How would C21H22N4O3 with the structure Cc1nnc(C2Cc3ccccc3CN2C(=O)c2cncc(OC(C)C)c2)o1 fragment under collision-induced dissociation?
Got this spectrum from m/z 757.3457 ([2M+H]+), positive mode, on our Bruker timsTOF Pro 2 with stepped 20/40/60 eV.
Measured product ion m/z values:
# big peaks, > 30 %
379.177 [C21H23N4O3+]	164.071 [C9H10NO2+]
# mid-size peaks, 5–30 %
295.144 [C18H19N2O2+]	253.098 [C15H13N2O2+]	122.025 [C6H4NO2+]
# small peaks, ≤ 5 %
337.131 [C18H17N4O3+]	166.088 [C9H12NO2+]
CCS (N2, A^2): 278.7
